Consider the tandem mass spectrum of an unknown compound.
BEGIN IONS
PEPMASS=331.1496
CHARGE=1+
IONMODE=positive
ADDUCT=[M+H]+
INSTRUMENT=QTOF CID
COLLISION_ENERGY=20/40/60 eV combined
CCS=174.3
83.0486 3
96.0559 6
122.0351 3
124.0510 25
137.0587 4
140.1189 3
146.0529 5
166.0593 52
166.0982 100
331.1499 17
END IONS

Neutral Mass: 330.1416
Precursor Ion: C13H18F3N6O+
Fragments: 166.0982 C8H12N3O+, 166.0593 C5H7F3N3+, 146.0529 C5H6F2N3+, 124.0510 C5H6N3O+, 96.0559 C4H6N3+
Formula: C13H17F3N6O
Smiles: CCCc1cc(NC(=O)Nc2ccn(CC(F)(F)F)n2)n(C)n1
